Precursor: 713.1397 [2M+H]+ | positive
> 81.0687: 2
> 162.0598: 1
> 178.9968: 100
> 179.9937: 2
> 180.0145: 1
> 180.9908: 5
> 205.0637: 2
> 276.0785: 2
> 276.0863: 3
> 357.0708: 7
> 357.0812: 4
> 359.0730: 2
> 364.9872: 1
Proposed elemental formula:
C15H17FN2O3S2
Assign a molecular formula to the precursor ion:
C30H35F2N4O6S4+
Report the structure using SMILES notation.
NS(=O)(=O)CC1CCCN(C(=O)c2cc3c(F)cccc3s2)C1
MS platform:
Bruker timsTOF Pro 2
Collision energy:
60 eV
Collision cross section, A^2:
244.9
